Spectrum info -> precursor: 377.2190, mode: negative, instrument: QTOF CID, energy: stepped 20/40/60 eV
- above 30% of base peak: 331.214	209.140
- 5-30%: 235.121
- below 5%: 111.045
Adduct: [M+HCOO]-
Neutral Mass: 332.2212
Candidate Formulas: C18H28N4O2 (-1.3 ppm), C13H28F4N4O (+2.6 ppm), C17H32O6 (+2.7 ppm); 13 CHNOPSFCl formulas within 10 ppm
Formula: C18H28N4O2
Precursor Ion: C19H29N4O4-
Smiles: Cn1c(CC2CCCCC2NC(=O)C=C2CCCCC2)n[nH]c1=O
